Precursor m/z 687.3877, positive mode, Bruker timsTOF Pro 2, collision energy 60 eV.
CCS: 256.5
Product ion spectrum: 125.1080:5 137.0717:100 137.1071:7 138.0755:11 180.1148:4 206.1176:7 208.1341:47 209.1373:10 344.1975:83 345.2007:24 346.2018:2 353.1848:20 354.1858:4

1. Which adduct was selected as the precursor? [2M+H]+
2. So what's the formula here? C19H25N3O3
3. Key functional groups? amide, methoxy, benzene ring, pyrazole
4. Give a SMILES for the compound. COc1cc2c(cc1OC)CCN(C(=O)c1cc(C(C)C)[nH]n1)CC2
